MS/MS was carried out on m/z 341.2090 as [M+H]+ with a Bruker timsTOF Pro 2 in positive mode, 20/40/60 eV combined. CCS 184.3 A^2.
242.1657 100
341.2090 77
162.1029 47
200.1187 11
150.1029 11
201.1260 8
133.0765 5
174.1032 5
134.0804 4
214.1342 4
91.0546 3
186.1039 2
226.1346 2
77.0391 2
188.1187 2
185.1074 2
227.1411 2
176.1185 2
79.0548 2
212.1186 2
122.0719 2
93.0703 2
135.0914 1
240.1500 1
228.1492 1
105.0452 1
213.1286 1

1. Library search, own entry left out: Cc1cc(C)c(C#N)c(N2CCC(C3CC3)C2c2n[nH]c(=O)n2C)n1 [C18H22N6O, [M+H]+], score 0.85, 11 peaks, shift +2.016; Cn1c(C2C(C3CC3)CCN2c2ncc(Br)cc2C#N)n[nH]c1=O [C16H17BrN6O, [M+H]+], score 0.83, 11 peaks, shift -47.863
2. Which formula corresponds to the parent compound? C18H24N6O
3. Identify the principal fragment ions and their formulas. 242.1657 C15H20N3+; 200.1187 C12H14N3+; 162.1029 C9H12N3+; 150.1029 C8H12N3+; 133.0765 C8H9N2+
4. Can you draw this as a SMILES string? Cn1c(C2C(C3CC3)CCN2c2ncc3c(n2)CCCC3)n[nH]c1=O
